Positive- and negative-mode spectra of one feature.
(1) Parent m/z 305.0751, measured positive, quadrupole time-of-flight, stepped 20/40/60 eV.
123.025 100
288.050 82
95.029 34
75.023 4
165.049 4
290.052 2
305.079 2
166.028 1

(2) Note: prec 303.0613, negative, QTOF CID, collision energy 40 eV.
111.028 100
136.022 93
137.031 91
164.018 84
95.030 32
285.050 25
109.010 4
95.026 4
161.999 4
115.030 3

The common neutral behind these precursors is 304.0678 from 305.0751 as [M+H]+, 304.0686 from 303.0613 as [M-H]-.
What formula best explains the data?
C15H13FN2O2S
What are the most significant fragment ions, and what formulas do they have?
from the [M+H]+ precursor, 288.050 C15H11FNO2S+, 123.025 C7H4FO+, 95.029 C6H4F+, 75.023 C6H3+
Output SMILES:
NC(=O)c1c(NC(=O)c2ccccc2F)sc2c1CCC2
Title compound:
2-(2-fluorobenzamido)-4H,5H,6H-cyclopenta[b]thiophene-3-carboxamide
